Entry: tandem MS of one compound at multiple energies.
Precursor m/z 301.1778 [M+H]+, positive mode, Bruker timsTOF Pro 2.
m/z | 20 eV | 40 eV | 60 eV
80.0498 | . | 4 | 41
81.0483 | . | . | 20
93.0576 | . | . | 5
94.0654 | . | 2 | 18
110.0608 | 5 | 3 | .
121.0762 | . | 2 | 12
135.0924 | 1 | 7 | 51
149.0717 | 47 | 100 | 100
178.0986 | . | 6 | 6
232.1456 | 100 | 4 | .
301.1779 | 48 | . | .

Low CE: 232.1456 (C13H18N3O+) most intense. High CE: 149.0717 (C8H9N2O+) most intense.
1. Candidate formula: C15H20N6O
2. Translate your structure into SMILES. Cn1nc(C(=O)N2CCCC(n3ccnn3)C2)cc1C1CC1
3. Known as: 1-(5-cyclopropyl-1-methyl-1H-pyrazole-3-carbonyl)-3-(1H-1,2,3-triazol-1-yl)piperidine
